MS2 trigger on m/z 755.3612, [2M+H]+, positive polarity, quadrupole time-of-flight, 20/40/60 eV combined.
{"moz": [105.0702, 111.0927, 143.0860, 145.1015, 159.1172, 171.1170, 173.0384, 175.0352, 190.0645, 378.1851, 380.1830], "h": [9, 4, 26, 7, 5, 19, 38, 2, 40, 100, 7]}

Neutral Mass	377.1773
Formula	C19H27N3O3S
Smiles	Cc1ccccc1C1(CNS(=O)(=O)c2c(C)nn(C)c2C)CCOCC1
